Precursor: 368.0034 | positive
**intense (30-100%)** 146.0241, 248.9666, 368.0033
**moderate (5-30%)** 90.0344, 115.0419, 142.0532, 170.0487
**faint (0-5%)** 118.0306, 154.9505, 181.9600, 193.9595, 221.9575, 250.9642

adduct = [M+H-NH3]+
formula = C17H13BrN4O2
fragments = 248.9666 C10H6BrN2O+; 146.0241 C8H4NO2+; 90.0344 C6H4N+
smiles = O=C(N)c1ccccc1NC(=O)c1cnn(-c2cccc(Br)c2)c1
instrument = Bruker timsTOF Pro 2
collision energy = 20/40/60 eV combined
ccs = 179.9
